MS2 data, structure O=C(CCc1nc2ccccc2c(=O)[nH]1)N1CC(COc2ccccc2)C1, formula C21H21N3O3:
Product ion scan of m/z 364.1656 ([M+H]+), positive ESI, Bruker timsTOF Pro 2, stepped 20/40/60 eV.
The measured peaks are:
mz: 91.0545, 92.0521, 107.0496, 119.0861, 120.0449, 130.0658, 132.0448, 147.0811, 155.0610, 164.1080, 173.0718, 201.0668, 364.1662
I(rel): 14, 4, 4, 4, 4, 5, 6, 16, 5, 41, 75, 100, 9
Ion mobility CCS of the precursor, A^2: 189.3
